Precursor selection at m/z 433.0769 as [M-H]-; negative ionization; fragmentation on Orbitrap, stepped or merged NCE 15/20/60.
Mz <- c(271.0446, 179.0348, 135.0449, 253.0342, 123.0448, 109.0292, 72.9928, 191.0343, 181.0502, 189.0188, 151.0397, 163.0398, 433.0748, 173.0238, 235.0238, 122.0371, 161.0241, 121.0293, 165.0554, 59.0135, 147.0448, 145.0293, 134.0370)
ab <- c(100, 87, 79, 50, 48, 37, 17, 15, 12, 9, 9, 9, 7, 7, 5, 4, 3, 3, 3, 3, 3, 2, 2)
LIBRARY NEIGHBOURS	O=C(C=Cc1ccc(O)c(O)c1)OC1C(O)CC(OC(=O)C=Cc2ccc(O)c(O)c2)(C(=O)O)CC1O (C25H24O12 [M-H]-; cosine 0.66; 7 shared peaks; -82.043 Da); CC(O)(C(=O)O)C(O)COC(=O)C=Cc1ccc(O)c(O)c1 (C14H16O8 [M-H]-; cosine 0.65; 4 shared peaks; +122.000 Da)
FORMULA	C20H18O11
NEUTRAL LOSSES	C9H6O3 (a caffeoyl unit) to 271.0446
DIAGNOSTIC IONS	179.0348 = caffeate; 163.0398 = coumarate
CLASS	Hydroxycinnamic acids and derivatives
NP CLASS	Shikimates and Phenylpropanoids > Phenylpropanoids (C6-C3)
SMILES	C(=O)(C=Cc1ccc(O)c(O)c1)OC(C(=O)O)C(O)(Cc1ccc(O)c(O)c1)C(=O)O
NAME	Fukinolic acid
MAIN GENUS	Actaea
